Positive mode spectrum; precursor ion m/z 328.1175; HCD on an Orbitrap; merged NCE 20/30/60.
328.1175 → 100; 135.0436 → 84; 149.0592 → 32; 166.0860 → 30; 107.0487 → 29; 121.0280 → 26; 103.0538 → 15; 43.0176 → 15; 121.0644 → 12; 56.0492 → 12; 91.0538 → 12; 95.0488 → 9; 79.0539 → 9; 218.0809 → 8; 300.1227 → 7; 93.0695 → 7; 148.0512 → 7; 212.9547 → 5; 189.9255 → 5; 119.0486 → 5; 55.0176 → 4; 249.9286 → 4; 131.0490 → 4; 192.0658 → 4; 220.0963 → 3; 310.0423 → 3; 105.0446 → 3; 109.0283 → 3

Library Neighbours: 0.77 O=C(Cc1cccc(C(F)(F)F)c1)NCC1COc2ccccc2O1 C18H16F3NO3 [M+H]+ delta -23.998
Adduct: [M+H]+
Neutral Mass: 327.1107
Formula: C18H17NO5
Precursor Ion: C18H18NO5+
Fragments: 166.0860 C9H12NO2+, 149.0592 C9H9O2+, 135.0436 C8H7O2+, 121.0280 C7H5O2+, 107.0487 C7H7O+
Smiles: O=C(NCC1COc2ccccc2O1)C1COc2ccccc2O1
